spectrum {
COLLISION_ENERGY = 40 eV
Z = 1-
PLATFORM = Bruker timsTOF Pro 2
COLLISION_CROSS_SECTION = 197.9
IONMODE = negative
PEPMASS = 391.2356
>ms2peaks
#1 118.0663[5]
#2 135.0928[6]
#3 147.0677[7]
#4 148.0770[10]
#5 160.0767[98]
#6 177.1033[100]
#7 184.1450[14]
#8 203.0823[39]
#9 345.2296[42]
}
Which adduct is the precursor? [M+HCOO]-
Identify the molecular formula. C19H30N4O2
Double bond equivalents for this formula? 7
SMILES: N(CCc1ccc(NC(C)=O)cc1)C(=O)NC1CCN(CCC)CC1
